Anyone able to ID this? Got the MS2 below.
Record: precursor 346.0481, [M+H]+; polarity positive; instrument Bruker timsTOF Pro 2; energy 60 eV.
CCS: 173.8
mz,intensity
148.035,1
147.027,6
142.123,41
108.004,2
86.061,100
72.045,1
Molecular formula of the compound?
C14H20BrNO2S
SMILES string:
C(CCS(=O)c1ccc(Br)cc1)C(=O)NCC(C)C
